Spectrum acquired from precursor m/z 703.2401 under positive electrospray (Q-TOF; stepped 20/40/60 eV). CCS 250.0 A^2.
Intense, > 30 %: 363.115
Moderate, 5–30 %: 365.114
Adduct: [2M+Na]+
Neutral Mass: 340.1257
Formula: C16H21FN2O3S
